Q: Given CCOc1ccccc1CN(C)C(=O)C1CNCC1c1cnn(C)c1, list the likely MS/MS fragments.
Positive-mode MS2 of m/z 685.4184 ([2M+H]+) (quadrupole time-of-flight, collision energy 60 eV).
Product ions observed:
312.1704; I=118 = C18H22N3O2+
135.0809; I=999 = C9H11O+
107.0881; I=106
95.0604; I=93 = C5H7N2+
91.0538; I=39 = C7H7+
